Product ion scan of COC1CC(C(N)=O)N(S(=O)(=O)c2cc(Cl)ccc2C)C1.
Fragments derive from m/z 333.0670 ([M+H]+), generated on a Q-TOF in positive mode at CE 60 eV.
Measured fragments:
+++ [30-100%]:
125.0159
++ [5-30%]:
89.0389 / 98.9999
+ [0-5%]:
90.0469
Collision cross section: 169.4
